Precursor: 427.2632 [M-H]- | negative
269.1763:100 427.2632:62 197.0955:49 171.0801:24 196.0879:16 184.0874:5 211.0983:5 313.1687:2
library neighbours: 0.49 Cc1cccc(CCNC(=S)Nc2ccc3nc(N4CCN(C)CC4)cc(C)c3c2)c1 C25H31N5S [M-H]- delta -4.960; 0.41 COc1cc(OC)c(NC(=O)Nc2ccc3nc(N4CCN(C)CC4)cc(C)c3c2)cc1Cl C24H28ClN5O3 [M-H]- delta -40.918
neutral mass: 428.2722
candidate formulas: C30H36O2 (-2.5 ppm), C26H32N6 (+3.8 ppm), C23H36N6S (-4.1 ppm); 35 CHNOPSFCl formulas within 5 ppm
formula: C23H36N6S
precursor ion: C23H35N6S-
fragments: 269.1763 C16H21N4-; 197.0955 C12H11N3-; 171.0801 C10H9N3-
smiles: CCN(CC)CCNC(=S)Nc1ccc2nc(N3CCN(CC)CC3)cc(C)c2c1
name: D-I03
instrument: Orbitrap ID-X
collision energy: merged NCE 20/30/60
